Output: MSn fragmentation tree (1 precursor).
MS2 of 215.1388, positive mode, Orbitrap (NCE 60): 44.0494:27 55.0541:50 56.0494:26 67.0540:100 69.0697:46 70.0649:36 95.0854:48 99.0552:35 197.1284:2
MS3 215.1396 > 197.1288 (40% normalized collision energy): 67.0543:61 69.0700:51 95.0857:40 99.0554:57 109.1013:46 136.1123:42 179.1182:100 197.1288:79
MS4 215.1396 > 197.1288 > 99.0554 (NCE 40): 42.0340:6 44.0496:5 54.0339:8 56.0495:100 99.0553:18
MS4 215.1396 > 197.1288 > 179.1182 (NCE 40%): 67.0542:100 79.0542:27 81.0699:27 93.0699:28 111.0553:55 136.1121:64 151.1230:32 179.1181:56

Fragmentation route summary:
C10H19N2O3+ -(H2O)-> C10H17N2O2+ -(C6H10O)-> C4H7N2O+
C10H19N2O3+ -(H2O)-> C10H17N2O2+ -(H2O)-> C10H15N2O+
{"adduct": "[M+H]+", "formula": "C10H18N2O3", "np_class": "Alkaloids > Histidine alkaloids", "name": "d-Desthiobiotin", "smiles": "CC1NC(=O)NC1CCCCCC(=O)O", "main_family": "Enterobacteriaceae"}
